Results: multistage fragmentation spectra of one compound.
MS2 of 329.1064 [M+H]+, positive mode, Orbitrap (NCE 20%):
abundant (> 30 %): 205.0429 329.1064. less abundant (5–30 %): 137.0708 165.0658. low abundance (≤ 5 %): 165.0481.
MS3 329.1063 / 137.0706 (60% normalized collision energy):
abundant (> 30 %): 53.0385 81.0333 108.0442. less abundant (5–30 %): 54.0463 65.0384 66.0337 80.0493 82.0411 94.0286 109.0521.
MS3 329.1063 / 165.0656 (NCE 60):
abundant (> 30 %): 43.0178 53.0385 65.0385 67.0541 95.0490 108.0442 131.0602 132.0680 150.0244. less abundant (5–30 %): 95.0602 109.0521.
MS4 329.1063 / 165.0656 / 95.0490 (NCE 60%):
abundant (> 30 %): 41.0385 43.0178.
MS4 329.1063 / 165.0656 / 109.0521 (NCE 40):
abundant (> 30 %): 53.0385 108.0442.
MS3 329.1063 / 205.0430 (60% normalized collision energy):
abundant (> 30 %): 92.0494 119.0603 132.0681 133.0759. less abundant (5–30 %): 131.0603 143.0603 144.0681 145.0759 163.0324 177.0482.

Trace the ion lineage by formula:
C16H17N4O2S+, minus C9H8N2OS gives C7H9N2O+
C16H17N4O2S+, minus C8H8N2S gives C8H9N2O2+, minus C2H2NO gives C6H7NO+
C16H17N4O2S+, minus C6H8N2O gives C10H9N2OS+
Question: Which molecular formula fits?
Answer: C16H16N4O2S
Question: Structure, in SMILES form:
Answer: n1c(SCC(=O)NN=Cc2ccc(C)o2)n(C)c2ccccc12
